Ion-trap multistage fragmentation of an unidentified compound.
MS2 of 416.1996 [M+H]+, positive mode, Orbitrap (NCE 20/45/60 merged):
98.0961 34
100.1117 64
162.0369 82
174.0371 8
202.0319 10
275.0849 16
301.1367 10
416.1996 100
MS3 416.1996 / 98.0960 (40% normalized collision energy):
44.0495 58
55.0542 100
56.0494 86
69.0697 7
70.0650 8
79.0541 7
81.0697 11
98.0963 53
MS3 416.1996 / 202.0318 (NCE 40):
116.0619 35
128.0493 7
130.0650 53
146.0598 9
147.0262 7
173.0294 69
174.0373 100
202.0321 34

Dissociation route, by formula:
C22H30N3O3S+, minus C16H18N2O3S gives C6H12N+
C22H30N3O3S+, minus C11H22N2O2 gives C11H8NOS+
Determine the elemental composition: C22H29N3O3S. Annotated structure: O=C(CSc1cn(CC(=O)N2CCOCC2)c2ccccc12)N1CCCCCC1.
